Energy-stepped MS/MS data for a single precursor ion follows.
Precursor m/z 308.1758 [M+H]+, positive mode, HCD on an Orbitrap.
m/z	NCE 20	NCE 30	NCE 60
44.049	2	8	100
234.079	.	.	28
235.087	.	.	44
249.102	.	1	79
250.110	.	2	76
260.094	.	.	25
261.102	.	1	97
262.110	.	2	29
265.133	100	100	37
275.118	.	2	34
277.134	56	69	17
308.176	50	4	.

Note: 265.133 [C17H17N2O+] is the top peak at low CE, replaced by 44.049 [C2H6N+] once the energy is high.
FRAGMENTS	277.134 C18H17N2O+; 275.118 C18H15N2O+; 265.133 C17H17N2O+; 262.110 C17H14N2O+; 261.102 C17H13N2O+; 260.094 C17H12N2O+; 250.110 C16H14N2O+; 249.102 C16H13N2O+
FORMULA	C19H21N3O
NAME	Alcaftadine
SMILES	CN1CCC(=C2c3ccccc3CCn3c(C=O)cnc32)CC1
